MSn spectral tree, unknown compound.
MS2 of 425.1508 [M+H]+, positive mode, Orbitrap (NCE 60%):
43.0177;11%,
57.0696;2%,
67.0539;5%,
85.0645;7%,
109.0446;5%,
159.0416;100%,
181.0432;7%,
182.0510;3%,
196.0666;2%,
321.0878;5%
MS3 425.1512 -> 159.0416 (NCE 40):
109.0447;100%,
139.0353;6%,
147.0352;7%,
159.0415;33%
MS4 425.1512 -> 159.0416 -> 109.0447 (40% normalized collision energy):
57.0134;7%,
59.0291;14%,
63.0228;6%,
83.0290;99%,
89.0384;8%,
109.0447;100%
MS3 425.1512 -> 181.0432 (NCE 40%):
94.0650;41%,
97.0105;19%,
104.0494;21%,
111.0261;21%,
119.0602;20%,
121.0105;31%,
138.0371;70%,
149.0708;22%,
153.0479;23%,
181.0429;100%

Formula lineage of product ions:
C21H24F3N2O2S+ -(C13H18N2O2S)-> C8H6F3+ -(CF2)-> C7H6F+
C21H24F3N2O2S+ -(C13H15F3O)-> C8H9N2OS+
Q: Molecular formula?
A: C21H23F3N2O2S
Q: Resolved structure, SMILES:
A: O=c1nc(SCc2ccc(C(F)(F)F)cc2)c2c(n1CC1CCCO1)CCCC2
